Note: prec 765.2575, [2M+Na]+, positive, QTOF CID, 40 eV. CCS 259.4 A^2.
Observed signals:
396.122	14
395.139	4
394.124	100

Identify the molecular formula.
C16H25N3O3S2
Deduce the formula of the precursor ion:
C32H50N6NaO6S4+
